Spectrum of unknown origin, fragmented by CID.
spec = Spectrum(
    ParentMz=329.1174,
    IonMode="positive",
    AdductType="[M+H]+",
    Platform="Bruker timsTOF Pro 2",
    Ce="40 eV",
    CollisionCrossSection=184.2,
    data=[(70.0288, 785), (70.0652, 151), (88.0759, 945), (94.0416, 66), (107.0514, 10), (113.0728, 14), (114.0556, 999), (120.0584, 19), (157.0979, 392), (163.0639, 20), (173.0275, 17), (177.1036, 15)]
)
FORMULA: C14H20N2O5S
GROUPS: sulfone; urea; benzene ring; morpholine
SMILES: c1cc(S(C)(=O)=O)ccc1OCCNC(=O)N1CCOCC1
